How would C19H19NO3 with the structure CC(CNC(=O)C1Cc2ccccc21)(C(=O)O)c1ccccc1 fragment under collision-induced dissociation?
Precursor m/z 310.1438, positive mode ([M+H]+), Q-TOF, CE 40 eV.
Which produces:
103.0548 (999, C8H7+), 117.0704 (340, C9H9+), 105.0701 (299, C8H9+), 132.0812 (210, C9H10N+), 134.0973 (192, C9H12N+), 91.0545 (142, C7H7+), 115.0547 (129, C9H7+), 236.1438 (124, C17H18N+), 204.0942 (95), 117.0581 (93, C8H7N+), 77.0392 (86, C6H5+), 130.0658 (75, C9H8N+), 129.0706 (67, C10H9+), 144.0817 (64, C10H10N+), 131.0501 (63, C9H7O+), 128.0627 (55, C10H8+)
